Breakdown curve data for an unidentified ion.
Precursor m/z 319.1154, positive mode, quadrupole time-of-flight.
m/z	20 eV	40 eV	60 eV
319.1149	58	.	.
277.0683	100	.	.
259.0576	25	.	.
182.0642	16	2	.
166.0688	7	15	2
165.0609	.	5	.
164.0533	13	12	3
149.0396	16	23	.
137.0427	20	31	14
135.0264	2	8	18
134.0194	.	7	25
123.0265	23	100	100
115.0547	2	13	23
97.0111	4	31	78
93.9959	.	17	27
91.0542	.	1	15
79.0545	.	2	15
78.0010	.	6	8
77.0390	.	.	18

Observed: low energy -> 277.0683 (C10H17N2O3S2+) base peak; high energy -> 123.0265 (C7H7S+) base peak.
{"adduct": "[M+H]+", "formula": "C13H22N2O3S2", "smiles": "CC(C)N(C)S(=O)(=O)N1CC(CO)C(c2ccsc2)C1"}
